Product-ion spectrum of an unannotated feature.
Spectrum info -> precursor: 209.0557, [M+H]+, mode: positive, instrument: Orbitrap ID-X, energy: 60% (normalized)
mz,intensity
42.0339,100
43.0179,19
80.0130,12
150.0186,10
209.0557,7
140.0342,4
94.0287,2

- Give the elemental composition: C9H8N2O4
- Groups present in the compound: carboxylic acid; furan; pyrimidine
- SMILES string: OC(=O)c1c(C)oc2ncn(C)c(=O)c12
